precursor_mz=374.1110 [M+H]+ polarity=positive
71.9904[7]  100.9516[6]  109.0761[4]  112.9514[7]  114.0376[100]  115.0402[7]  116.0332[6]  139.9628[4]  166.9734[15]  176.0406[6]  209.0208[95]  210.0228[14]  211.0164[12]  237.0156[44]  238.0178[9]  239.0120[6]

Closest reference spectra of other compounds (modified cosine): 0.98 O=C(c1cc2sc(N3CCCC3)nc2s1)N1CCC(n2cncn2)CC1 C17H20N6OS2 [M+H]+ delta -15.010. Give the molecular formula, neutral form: C17H19N5OS2. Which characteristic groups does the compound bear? amide; pyrrolidine; thiophene; pyrazole; thiazole. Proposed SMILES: c1cnn(C2CCN(C(=O)c3cc4sc(N5CCCC5)nc4s3)C2)c1. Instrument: Bruker timsTOF Pro 2. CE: 60 eV. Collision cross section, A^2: 188.8.
